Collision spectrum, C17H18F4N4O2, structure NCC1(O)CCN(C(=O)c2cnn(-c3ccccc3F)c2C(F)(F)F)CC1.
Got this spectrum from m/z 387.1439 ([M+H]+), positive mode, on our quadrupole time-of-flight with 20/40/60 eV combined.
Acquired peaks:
m/z (Th)	Rel. Int.	Ion
96.0810	0.14	C6H10N+
134.0407	0.06
148.0196	0.05
202.0282	0.07
209.0329	0.06
229.0387	0.06	C10H5F4N2+
237.0271	0.07	C11H4F3N2O+
257.0338	1.00	C11H5F4N2O+
340.1069	0.07	C16H14F4N3O+
352.1075	0.05	C17H14F4N3O+
369.1344	0.57	C17H17F4N4O+
387.1446	0.12	C17H19F4N4O2+
Ion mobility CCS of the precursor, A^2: 181.5
